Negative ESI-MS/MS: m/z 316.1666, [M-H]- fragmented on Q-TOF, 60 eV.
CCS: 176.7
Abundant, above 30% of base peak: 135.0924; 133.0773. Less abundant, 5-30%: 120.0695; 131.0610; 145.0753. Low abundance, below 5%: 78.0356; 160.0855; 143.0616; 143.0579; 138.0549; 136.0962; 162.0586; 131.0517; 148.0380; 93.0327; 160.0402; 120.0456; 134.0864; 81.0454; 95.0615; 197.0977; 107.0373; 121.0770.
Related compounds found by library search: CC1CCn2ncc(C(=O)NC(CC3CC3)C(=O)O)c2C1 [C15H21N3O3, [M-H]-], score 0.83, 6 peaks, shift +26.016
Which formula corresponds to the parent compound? C17H23N3O3
Give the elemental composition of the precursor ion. C17H22N3O3-
Calculate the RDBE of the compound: 8
Predicted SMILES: COC1CC(c2nc(C)c(C)[nH]2)N(C(=O)c2c(C)coc2C)C1
What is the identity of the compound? 2-[(2S,4R)-1-(2,4-dimethylfuran-3-carbonyl)-4-methoxypyrrolidin-2-yl]-4,5-dimethyl-1H-imidazole
